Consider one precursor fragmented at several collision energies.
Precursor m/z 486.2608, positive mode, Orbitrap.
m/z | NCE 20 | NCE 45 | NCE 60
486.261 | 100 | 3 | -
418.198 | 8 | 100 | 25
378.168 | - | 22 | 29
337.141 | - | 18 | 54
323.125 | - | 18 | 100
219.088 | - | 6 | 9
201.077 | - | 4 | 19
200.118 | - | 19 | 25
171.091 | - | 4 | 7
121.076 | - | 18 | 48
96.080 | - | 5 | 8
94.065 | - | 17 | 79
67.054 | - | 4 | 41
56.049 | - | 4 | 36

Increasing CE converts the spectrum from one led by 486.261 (C27H32N7O2+) to one led by 323.125 (C16H15N6O2+).
Q: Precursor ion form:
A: [M+H]+
Q: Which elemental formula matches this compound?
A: C27H31N7O2
Q: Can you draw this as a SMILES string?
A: C#CCN1CCN(c2ccc(Nc3ncc4c(C)c(C(C)=O)c(=O)n(C5CCCC5)c4n3)nc2)CC1
Q: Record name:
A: Palbociclib-propargyl
